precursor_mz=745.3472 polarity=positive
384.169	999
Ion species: [2M+Na]+
Candidate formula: C22H23N3O2
Annotated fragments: 384.169 C22H23N3NaO2+
MS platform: Bruker timsTOF Pro 2
Energy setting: 40 eV
CCS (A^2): 283.4
